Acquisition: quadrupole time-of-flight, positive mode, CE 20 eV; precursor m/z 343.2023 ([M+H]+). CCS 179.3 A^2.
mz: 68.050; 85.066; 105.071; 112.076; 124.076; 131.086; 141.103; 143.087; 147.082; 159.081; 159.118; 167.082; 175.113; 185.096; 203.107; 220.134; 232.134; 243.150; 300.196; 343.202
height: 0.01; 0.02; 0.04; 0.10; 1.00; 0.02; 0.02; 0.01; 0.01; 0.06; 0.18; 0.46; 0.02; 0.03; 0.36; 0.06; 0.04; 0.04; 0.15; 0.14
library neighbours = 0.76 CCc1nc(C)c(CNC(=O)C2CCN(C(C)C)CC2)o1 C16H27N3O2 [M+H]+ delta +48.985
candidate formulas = C13H26N8OS (0.0 ppm), C20H26N2O3 (+2.0 ppm), C12H30N4O5S (+3.9 ppm); 40 CHNOPSFCl formulas within 10 ppm
formula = C20H26N2O3
fragments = 203.107 C13H15O2+; 167.082 C8H11N2O2+; 159.118 C12H15+; 124.076 C7H10NO+; 112.076 C6H10NO+
smiles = CCc1onc(C)c1CNC(=O)C1CCCOC1c1ccc(C)cc1
name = rac-(2R,3R)-N-[(5-ethyl-3-methyl-1,2-oxazol-4-yl)methyl]-2-(4-methylphenyl)oxane-3-carboxamide
